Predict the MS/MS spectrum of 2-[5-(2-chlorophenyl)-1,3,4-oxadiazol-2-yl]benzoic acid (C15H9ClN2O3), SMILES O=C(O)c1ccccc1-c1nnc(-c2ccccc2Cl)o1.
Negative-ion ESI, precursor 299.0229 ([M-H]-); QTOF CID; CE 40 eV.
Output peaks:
strong (>30%): 102.0348 179.0023
medium (5-30%): 255.0339 191.0512 219.0552 146.0251 191.0612
weak (<5%): 114.0235 255.0230 115.0323
